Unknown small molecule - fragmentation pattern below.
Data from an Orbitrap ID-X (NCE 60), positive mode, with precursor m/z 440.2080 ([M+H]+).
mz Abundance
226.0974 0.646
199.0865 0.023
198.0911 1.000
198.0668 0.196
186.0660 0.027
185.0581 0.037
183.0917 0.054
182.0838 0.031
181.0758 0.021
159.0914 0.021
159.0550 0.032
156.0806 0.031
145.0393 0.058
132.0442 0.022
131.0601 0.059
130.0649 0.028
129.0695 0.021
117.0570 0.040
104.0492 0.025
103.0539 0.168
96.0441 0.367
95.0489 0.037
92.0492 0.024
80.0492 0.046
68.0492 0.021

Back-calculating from [M+H]+, 440.2080 - 1.0073 yields a neutral mass of 439.2007 Da.
Considering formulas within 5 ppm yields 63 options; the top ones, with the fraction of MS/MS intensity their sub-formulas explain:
C26H25N5O2 -0.2 ppm, 100%
C18H29N7O4S +1.3 ppm, 100%
C23H26FN5O3 -2.8 ppm, 100%
Candidate C26H25N5O2 preferred (-0.2 ppm, RDBE 17); candidates such as C18H29N7O4S achieve the same coverage only with more heteroatom kinds.
Sub-formulas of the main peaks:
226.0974 C13H12N3O+, loss of C13H14N2O
198.0911 C13H12NO+, loss of C13H14N4O
198.0668 C11H8N3O+, loss of C15H18N2O
145.0393 C8H5N2O+, loss of C18H21N3O
131.0601 C8H7N2+, loss of C18H19N3O2
103.0539 C8H7+, loss of C18H19N5O2
96.0441 C5H6NO+, loss of C21H20N4O
Proposed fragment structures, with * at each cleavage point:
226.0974 *C(=O)Nc1cc(C2CC2)nn1-c1ccccc1
198.0911 *C(Cn1ccccc1=O)c1ccccc1
145.0393 *NC(=O)NC(*)c1ccccc1
103.0539 *CC(*)c1ccccc1
ID: O=C(Nc1cc(C2CC2)nn1-c1ccccc1)NC(Cn1ccccc1=O)c1ccccc1  FORMULA: C26H25N5O2
